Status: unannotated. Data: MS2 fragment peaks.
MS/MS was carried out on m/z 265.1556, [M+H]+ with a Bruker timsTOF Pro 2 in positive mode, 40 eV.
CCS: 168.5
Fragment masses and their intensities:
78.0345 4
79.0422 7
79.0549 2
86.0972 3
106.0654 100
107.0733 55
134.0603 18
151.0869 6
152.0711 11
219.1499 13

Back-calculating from [M+H]+, 265.1556 - 1.0073 yields a neutral mass of 264.1483 Da.
The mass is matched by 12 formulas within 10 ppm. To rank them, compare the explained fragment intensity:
C14H20N2O3 +3.5 ppm, 97%
C12H17FN6 -5.9 ppm, 75%
C7H17FN8O2 +9.4 ppm, 45%
C8H21N6O2P +7.4 ppm, 31%
C7H20N8OS +0.9 ppm, 29%
The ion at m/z 152.0711 discriminates the candidates: C14H20N2O3 gives C8H10NO2+, while C12H17FN6 offers no subformula.
C14H20N2O3 was retained as the molecular formula: +3.5 ppm, RDBE 6, best fragment agreement.
Working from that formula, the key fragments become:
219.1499 C13H19N2O+, loss of formic acid (or H2O + CO) (CH2O2)
152.0711 C8H10NO2+, loss of C6H11NO
151.0869 C8H11N2O+, loss of C6H10O2
134.0603 C8H8NO+, loss of C6H13NO2
107.0733 C7H9N+, loss of C7H12NO3
106.0654 C7H8N+, loss of C7H13NO3
79.0422 C5H5N+, loss of C9H16NO3
78.0345 C5H4N+, loss of C9H17NO3
Bond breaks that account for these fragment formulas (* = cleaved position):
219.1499 *C(NC(=O)C(C)c1cccnc1)C(C)CC
151.0869 *NC(=O)C(C)c1cccnc1
134.0603 *C(=O)C(C)c1cccnc1
107.0733 *C(C)c1cccnc1
Verdict: CCC(C)C(NC(=O)C(C)c1cccnc1)C(=O)O (formula C14H20N2O3).
